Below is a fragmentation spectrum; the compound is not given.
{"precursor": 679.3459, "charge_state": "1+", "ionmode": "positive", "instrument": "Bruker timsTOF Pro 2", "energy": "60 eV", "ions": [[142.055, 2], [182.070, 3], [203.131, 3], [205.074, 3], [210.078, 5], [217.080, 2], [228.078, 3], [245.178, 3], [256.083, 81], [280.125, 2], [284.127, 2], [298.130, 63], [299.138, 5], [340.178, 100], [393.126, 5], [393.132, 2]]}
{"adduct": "[2M+H]+", "formula": "C18H21N5O2", "smiles": "CCCn1nccc1C=Cc1cc(C(=O)O)c2cnn(C(C)C)c2n1", "name": "1-(propan-2-yl)-6-[2-(1-propyl-1H-pyrazol-5-yl)ethenyl]-1H-pyrazolo[3,4-b]pyridine-4-carboxylic acid"}
